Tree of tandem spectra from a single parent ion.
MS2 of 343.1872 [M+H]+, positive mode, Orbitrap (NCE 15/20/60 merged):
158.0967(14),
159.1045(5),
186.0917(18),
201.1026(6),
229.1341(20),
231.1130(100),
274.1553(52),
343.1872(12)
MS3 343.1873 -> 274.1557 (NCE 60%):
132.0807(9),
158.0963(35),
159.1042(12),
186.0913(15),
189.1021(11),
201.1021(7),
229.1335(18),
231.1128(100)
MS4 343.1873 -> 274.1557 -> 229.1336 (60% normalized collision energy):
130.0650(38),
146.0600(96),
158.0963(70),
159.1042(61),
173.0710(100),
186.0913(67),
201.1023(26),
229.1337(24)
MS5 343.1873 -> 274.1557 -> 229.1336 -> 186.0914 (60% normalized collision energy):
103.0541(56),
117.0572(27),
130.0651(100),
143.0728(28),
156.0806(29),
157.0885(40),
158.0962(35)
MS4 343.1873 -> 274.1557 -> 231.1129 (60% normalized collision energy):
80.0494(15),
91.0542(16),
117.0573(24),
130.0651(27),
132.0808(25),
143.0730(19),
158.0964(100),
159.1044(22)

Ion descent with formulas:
C17H23N6O2+ -(C2H3N3)-> C15H20N3O2+ -(CH3NO)-> C14H17N2O+ -(C2H5N)-> C12H12NO+
C17H23N6O2+ -(C2H3N3)-> C15H20N3O2+ -(C2H5N)-> C13H15N2O2+
1. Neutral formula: C17H22N6O2
2. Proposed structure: NC(=O)C1CCCN(c2ccc(C(=O)NCCn3cncn3)cc2)C1
